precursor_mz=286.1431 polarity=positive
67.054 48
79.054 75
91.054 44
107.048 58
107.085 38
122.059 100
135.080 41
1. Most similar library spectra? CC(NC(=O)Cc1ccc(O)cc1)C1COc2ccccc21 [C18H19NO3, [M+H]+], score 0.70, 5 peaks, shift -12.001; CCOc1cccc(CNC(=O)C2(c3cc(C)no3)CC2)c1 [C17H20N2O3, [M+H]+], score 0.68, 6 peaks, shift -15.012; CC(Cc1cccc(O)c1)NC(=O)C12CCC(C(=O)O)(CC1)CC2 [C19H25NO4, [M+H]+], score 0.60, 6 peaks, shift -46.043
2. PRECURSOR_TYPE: [M+H-H2O]+
3. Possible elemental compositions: C11H22N5O3P (+1.2 ppm), C12H21F4NO3 (+2.1 ppm), C17H21NO4 (-2.2 ppm), C8H23FN5O4P (-2.6 ppm), C9H23ClFN5O3 (-3.2 ppm); 12 CHNOPSFCl formulas within 5 ppm
4. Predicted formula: C17H21NO4
5. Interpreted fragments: 135.080 C9H11O+; 122.059 C7H8NO+; 107.085 C8H11+; 107.048 C7H7O+; 91.054 C7H7+; 79.054 C6H7+; 67.054 C5H7+
6. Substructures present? lactone; amide; methoxy; benzene ring
7. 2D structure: COc1ccc(NC(=O)C2CC(=O)OC23CCCCC3)cc1
8. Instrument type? Orbitrap ID-X
9. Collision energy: 60% (normalized)
